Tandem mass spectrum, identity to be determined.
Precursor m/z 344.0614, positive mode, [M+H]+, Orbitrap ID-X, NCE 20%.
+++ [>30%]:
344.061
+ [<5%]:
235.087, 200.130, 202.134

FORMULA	C13H18IN3
GROUPS	pyrazole; pyrimidine
SMILES	CCC(CC)c1cc(C)nc2c(I)c(C)nn12
